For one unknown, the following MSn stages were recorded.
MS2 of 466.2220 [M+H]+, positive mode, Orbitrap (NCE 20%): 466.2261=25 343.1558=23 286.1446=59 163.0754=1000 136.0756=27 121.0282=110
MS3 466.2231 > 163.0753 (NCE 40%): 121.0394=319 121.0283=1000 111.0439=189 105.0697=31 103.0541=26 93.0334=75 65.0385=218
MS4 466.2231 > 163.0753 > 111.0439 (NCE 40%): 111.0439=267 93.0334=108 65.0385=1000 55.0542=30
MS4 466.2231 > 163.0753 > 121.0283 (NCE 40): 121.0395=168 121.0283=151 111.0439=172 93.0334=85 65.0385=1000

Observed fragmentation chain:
C27H32NO6+ -(C17H21NO4)-> C10H11O2+ -(C4H4)-> C6H7O2+
C27H32NO6+ -(C17H21NO4)-> C10H11O2+ -(C3H6)-> C7H5O2+
Formula	C27H31NO6
Smiles	COc1ccc(OCC(O)CN(C(=O)c2ccc(OC(C)C)cc2)c2ccc(OC)cc2)cc1
